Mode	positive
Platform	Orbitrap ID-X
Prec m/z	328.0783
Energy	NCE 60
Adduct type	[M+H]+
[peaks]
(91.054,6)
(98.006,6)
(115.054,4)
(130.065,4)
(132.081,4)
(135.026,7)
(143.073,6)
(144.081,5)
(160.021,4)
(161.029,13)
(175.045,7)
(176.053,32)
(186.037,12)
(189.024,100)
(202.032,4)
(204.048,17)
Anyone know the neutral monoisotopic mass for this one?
327.0711
Annotated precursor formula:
C13H18N3O3S2+
Write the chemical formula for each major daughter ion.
204.048 C11H10NOS+; 189.024 C10H7NOS+; 176.053 C10H10NS+
Which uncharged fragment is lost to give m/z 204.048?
C2H8N2O2S
Molecular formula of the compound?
C13H17N3O3S2
Unsaturation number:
7
Present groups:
amide, sulfonamide, thiophene
Can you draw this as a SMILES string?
Cc1ccc(C)n1-c1sccc1C(=O)NCCS(N)(=O)=O
